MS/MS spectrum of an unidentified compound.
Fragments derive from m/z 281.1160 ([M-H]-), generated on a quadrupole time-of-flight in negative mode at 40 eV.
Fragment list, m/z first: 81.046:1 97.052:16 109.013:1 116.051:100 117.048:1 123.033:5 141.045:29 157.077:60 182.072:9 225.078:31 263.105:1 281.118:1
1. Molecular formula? C14H14N6O
2. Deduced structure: Cc1nn(-c2ccccc2)cc1C(=O)Nc1nncn1C
